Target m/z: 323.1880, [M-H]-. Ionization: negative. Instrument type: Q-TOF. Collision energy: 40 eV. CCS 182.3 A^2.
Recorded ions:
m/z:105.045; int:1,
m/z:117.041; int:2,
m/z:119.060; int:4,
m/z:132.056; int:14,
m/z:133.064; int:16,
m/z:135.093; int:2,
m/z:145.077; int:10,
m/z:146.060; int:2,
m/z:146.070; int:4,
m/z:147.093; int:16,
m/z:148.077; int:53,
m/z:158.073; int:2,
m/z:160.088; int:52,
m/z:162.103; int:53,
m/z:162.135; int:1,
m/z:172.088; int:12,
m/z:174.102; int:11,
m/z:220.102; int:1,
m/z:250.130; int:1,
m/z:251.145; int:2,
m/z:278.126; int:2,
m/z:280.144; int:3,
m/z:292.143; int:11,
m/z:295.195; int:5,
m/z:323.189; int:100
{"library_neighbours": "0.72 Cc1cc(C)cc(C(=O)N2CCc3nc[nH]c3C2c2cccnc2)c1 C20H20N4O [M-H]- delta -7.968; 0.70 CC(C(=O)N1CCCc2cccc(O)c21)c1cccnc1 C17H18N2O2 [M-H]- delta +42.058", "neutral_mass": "324.1950", "formula": "C19H24N4O", "smiles": "CN(C)C(=O)c1cccc(CNc2ncnc3c2CCCCC3)c1"}
